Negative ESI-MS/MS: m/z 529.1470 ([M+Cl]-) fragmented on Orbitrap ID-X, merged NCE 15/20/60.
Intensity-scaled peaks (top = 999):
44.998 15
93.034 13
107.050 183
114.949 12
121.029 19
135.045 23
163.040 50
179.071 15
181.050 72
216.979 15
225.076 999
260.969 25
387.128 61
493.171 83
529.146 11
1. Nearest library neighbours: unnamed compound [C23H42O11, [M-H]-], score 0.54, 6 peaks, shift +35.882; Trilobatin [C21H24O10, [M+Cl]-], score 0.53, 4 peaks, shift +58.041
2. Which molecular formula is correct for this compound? C24H30O11
3. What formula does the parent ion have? C24H30ClO11-
4. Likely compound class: Organic oxygen compounds > Organooxygen compounds > Carbohydrates and carbohydrate conjugates
5. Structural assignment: CC(O)C(O)(Cc1ccc(O)cc1)C(=O)OCc1ccc(OC2OC(CO)C(O)C(O)C2O)cc1
6. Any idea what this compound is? challenge-204
